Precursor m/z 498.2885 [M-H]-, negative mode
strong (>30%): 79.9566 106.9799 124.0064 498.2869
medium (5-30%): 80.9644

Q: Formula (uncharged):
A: C26H45NO6S
Q: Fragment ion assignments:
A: 124.0064 C2H6NO3S-; 106.9799 C2H3O3S-; 80.9644 HO3S-; 79.9566 O3S-
Q: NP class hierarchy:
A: Terpenoids > Steroids
Q: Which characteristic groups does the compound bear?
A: amide; alcohol; sulfonic acid; steroid-type tetracycle
Q: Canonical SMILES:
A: CC(CCC(=O)NCCS(=O)(=O)O)C1CCC2C3C(O)CC4CC(O)CCC4(C)C3CCC12C
Q: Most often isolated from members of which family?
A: Hominidae
Q: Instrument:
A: Orbitrap ID-X
Q: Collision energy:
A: NCE 60%
